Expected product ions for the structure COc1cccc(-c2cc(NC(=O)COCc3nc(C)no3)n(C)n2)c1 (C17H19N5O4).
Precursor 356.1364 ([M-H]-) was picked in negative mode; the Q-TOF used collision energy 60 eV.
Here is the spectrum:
117.0341=14.2
118.0299=13.2
144.0459=2.0
145.0408=2.3
157.0636=6.3
159.0560=11.8
172.0511=14.4
184.0520=2.9
185.0589=21.5
186.0670=100.0
187.0744=78.9
200.0828=4.6
202.0977=8.0
Ion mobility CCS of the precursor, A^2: 208.7
